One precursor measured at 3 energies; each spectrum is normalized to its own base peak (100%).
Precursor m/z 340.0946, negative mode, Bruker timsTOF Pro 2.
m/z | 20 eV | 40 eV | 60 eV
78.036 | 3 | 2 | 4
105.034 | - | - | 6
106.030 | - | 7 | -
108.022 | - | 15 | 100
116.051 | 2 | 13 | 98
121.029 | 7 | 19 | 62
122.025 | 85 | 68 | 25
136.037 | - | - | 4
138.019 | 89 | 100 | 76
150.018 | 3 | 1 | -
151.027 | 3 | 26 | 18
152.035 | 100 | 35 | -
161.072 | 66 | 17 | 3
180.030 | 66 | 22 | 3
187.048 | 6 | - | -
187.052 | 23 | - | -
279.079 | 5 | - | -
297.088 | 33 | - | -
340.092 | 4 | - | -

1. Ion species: [M-H]-
2. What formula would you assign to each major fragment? 297.088 C16H13N2O4-; 187.052 C10H7N2O2-; 180.030 C8H6NO4-; 161.072 C9H9N2O-; 152.035 C7H6NO3-; 151.027 C7H5NO3-; 138.019 C6H4NO3-; 122.025 C6H4NO2-
3. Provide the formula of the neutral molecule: C17H15N3O5
4. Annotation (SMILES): c1ccc2c(c1)CC(C(N)=O)N2C(=O)COc1ccc([N+](=O)[O-])cc1
